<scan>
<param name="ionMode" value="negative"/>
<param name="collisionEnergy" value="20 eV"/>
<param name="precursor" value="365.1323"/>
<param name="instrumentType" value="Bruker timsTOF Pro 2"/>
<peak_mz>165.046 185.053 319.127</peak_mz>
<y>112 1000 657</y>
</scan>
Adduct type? [M+HCOO]-. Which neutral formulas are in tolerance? C17H18F2N2O2 (+1.4 ppm), C14H22ClF5 (+3.4 ppm), C14H25ClN2O2S (+4.9 ppm), C10H23F2N2O5P (+8.8 ppm), C15H17F5N2 (+9.1 ppm); 47 CHNOPSFCl formulas within 10 ppm. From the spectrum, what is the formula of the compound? C17H18F2N2O2. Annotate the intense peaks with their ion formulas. 319.127 C17H17F2N2O2-; 185.053 C8H7F2N2O-; 165.046 C8H6FN2O-. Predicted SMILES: O=C(NCc1cc(F)ccc1F)NC(CO)Cc1ccccc1. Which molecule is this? 1-[(2,5-difluorophenyl)methyl]-3-[(2S)-1-hydroxy-3-phenylpropan-2-yl]urea.
